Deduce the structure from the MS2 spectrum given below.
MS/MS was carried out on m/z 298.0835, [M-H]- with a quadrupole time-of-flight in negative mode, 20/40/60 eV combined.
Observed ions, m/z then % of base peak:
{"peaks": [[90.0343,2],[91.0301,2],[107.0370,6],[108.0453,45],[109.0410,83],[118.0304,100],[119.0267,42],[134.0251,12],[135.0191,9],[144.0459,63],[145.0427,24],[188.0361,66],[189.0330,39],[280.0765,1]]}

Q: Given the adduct [M-H]-, what is the neutral mass? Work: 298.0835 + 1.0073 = 299.0908 Da.
Accurate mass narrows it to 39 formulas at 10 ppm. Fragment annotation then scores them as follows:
C15H13N3O4 +0.6 ppm, 100%
C12H14FN3O5 -3.3 ppm, 100%
C10H14ClN7O2 +3.4 ppm, 100%
C9H14N7O3P +4.0 ppm, 100%
Equal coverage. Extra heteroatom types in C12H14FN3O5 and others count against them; C15H13N3O4 stands (+0.6 ppm, RDBE 11).
Diagnostic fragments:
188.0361 C10H6NO3-, loss of C5H6N2O
144.0459 C9H6NO-, loss of C6H6N2O3
118.0304 C7H4NO-, loss of C8H8N2O3
109.0410 C5H5N2O-, loss of C10H7NO3
108.0453 C6H6NO-, loss of C9H6N2O3
Identified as O=C(CC1Oc2ccccc2NC1=O)Nc1cccnc1O (molecular formula C15H13N3O4).
Isomers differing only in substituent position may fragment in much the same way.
